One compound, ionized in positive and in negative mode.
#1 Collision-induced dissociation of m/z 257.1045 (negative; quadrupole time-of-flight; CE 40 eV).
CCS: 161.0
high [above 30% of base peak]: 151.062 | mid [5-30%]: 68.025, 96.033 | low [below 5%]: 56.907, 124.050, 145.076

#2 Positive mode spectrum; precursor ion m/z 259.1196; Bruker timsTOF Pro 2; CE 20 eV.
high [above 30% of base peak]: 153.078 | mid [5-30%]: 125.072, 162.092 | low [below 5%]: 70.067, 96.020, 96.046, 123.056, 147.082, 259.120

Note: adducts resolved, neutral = 258.1118 from 257.1045 as [M-H]-; 258.1123 from 259.1196 as [M+H]+.
Q: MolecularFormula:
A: C13H14N4O2
Q: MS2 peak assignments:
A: from the [M+H]+ precursor, 162.092 C10H12NO+; 153.078 C6H9N4O+
Q: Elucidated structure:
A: CC1COc2ccccc2CN1C(=O)c1c[nH]nn1
